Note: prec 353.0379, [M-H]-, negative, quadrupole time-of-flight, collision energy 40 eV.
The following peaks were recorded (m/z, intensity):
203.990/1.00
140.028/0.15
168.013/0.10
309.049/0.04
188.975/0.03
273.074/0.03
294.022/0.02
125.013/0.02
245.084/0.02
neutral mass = 354.0441
precursor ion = C15H14ClN2O4S-
fragments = 309.049 C14H14ClN2O2S-; 203.990 C7H7ClNO2S-; 168.013 C7H6NO2S-
neutral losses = CO2 (carbon dioxide) to 309.049
formula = C15H15ClN2O4S
rdbe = 9
groups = carboxylic acid; sulfonamide; benzene ring; pyridine; aryl chloride
smiles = Cc1cccnc1CNS(=O)(=O)c1cc(C)c(Cl)c(C(=O)O)c1
